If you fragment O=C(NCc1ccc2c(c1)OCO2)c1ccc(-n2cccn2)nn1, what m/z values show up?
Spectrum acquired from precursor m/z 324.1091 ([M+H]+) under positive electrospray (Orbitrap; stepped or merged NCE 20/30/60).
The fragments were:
dominant [> 30 %]: 135.0440 | intermediate [5–30 %]: 79.0543 95.0494 143.0733 186.0551 324.1060
